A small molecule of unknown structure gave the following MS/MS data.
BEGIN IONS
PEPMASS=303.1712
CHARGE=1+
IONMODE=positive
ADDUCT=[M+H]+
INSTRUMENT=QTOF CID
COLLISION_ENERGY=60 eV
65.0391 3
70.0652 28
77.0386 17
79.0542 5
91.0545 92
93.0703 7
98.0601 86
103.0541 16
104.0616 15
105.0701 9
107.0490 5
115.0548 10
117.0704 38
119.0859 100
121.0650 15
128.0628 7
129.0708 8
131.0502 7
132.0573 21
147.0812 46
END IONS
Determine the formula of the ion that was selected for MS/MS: C17H23N2O3+
Annotate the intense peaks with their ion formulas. 147.0812 C10H11O+, 132.0573 C9H8O+, 119.0859 C9H11+, 117.0704 C9H9+, 98.0601 C5H8NO+, 91.0545 C7H7+, 77.0386 C6H5+, 70.0652 C4H8N+
Propose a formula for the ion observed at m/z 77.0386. C6H5+
Which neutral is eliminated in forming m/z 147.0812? C7H12N2O2
Which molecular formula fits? C17H22N2O3
Equivalents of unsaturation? 8
Give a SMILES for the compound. Cc1cccc2c1OCC(NC(=O)CC1CCCC(=O)N1)C2
